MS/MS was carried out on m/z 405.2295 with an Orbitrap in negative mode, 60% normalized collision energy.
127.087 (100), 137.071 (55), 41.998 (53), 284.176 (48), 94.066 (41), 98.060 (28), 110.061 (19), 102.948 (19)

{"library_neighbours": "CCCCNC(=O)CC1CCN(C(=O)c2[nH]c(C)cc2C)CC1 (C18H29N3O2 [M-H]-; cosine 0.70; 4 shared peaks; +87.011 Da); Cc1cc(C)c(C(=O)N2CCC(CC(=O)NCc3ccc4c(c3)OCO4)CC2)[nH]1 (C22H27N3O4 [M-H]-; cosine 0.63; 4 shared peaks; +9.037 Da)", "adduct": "[M-H]-", "formula": "C24H30N4O2", "fragments": "284.176 C17H22N3O-, 98.060 C5H8NO-, 41.998 CNO-", "groups": "amide; benzene ring; indole; piperidine", "smiles": "Cc1ccc2[nH]cc(CCNC(=O)C3CCCN(C(=O)c4[nH]c(C)cc4C)C3)c2c1", "name": "1-(3,5-DIMETHYL-1H-PYRROLE-2-CARBONYL)-N-[2-(5-METHYL-1H-INDOL-3-YL)ETHYL]PIPERIDINE-3-CARBOXAMIDE"}
